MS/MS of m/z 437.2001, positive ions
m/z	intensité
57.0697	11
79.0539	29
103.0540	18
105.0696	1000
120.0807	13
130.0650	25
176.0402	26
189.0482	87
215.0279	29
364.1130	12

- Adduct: [M+H]+
- Give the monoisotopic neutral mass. 436.1933
- What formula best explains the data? C24H28N4O2S
- Annotate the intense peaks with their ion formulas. 189.0482 C10H9N2S+; 105.0696 C8H9+
- Top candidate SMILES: Cc1ccc(CNC(=O)c2ccc(-n3ccnc3SCC(=O)NC(C)(C)C)cc2)cc1
- Instrument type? Orbitrap ID-X
- Energy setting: 60% (normalized)
